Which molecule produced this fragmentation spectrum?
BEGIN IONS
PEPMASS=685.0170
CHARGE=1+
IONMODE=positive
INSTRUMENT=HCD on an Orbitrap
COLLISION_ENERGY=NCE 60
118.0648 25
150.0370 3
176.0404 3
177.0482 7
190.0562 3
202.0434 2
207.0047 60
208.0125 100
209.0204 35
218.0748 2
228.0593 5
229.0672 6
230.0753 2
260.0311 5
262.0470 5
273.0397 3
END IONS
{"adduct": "[M]+", "formula": "C22H22N8O8PS4+", "name": "ceftaroline", "smiles": "CCON=C(C(=O)NC1C(=O)N2C(C(=O)O)=C(Sc3nc(-c4cc[n+](C)cc4)cs3)CSC12)c1nsc(NP(=O)(O)O)n1"}
